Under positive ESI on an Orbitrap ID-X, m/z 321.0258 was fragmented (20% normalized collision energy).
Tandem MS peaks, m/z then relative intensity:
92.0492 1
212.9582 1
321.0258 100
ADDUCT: [M+H]+
NEUTRAL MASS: 320.0186
FORMULA: C15H10ClFN2OS
SMILES: O=C(NCc1cccnc1)c1sc2cc(F)ccc2c1Cl
